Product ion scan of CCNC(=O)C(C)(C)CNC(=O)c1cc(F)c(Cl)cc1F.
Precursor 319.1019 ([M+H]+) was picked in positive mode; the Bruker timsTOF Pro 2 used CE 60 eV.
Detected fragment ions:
96.9844 : 0.06 | 112.0124 : 0.04 | 146.9812 : 0.56 | 174.9771 : 1.00
Ion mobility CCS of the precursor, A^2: 172.0
